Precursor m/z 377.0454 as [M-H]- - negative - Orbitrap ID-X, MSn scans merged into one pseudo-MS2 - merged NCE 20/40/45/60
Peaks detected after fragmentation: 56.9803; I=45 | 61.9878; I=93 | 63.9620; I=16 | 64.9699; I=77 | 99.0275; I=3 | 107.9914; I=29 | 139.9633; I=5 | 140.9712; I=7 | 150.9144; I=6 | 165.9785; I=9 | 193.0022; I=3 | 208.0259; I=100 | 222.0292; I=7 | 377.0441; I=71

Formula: C17H18N2O2S3
Fragments: 208.0259 C10H10NS2-, 193.0022 C9H7NS2-, 165.9785 C7H4NS2-, 107.9914 C5H2NS-, 64.9699 HO2S-, 63.9620 O2S-
Smiles: s1cc(C(C)C)nc1-c1csc(S(=O)(=O)NCc2ccccc2)c1
Name: N-BENZYL-4-[4-(PROPAN-2-YL)-1,3-THIAZOL-2-YL]THIOPHENE-2-SULFONAMIDE
